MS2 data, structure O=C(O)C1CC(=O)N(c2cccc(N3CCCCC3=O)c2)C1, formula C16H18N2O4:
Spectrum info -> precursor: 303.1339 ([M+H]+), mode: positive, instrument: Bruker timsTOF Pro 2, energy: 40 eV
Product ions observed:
| m/z | rel. int. | ion |
|---|---|---|
| 122.0605 | 4 |  |
| 130.0656 | 13 | C9H8N+ |
| 133.0767 | 5 | C8H9N2+ |
| 147.0921 | 5 | C9H11N2+ |
| 159.0922 | 13 | C10H11N2+ |
| 203.1186 | 100 | C12H15N2O+ |
| 233.0929 | 4 | C12H13N2O3+ |
| 247.1084 | 5 | C13H15N2O3+ |
| 257.0929 | 3 | C14H13N2O3+ |
| 257.1288 | 6 | C15H17N2O2+ |
| 259.1083 | 6 | C14H15N2O3+ |
| 303.1344 | 9 | C16H19N2O4+ |
